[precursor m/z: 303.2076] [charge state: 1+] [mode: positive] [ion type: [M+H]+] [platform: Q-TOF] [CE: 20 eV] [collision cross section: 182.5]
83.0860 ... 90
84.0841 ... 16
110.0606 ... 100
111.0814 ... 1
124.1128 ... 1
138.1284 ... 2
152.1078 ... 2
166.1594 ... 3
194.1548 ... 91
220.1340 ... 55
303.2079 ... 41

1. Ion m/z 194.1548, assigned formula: C12H20NO+
2. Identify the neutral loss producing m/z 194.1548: C6H7NO
3. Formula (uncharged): C18H26N2O2
4. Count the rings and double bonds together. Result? 7
5. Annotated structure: Cc1cnccc1OC1CCN(C(=O)C(C)(C)C2CC2)CC1
